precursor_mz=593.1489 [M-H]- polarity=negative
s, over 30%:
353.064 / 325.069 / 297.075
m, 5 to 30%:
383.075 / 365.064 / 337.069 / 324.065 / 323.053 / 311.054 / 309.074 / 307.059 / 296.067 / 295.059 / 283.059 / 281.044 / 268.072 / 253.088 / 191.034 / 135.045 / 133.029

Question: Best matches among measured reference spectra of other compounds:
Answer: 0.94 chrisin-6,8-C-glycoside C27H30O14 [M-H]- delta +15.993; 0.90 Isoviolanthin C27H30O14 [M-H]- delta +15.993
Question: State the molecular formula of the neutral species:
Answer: C27H30O15
Question: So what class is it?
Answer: Isoflavonoids / Isoflavonoid C-glycosides
Question: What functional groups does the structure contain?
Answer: phenol; alcohol; benzene ring
Question: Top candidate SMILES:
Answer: O=c1c(-c2ccc(O)cc2)coc2c(C3OC(CO)C(O)C(O)C3O)c(O)c(C3OC(CO)C(O)C(O)C3O)c(O)c12
Question: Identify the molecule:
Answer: Paniculatin
Question: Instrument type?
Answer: Orbitrap ID-X
Question: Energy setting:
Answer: NCE 60
